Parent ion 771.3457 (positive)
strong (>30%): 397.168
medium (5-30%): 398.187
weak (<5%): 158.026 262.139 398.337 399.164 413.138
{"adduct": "[2M+Na]+", "formula": "C19H26N4O2S", "smiles": "CCc1nc(CN2CCC(CNC(=O)c3c(C)ccnc3O)CC2)cs1", "instrument": "Bruker timsTOF Pro 2", "collision_energy": "stepped 20/40/60 eV", "ccs": "252.6"}
